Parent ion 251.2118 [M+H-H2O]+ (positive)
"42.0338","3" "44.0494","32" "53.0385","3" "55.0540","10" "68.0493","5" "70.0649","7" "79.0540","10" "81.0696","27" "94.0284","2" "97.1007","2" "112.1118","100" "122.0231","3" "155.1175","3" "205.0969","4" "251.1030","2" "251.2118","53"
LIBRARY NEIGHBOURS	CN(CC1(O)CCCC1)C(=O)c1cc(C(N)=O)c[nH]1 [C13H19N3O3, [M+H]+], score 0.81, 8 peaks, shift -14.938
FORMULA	C15H28N2O2
FRAGMENTS	112.1118 C7H14N+; 81.0696 C6H9+; 79.0540 C6H7+; 55.0540 C4H7+; 44.0494 C2H6N+
GROUPS	alcohol; urea
SMILES	C1CCCC(NC(=O)N(C)CC2(O)CCCC2)CC1
INSTRUMENT	Orbitrap ID-X, MSn scans merged into one pseudo-MS2
COLLISION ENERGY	NCE 20/30/40/60 merged
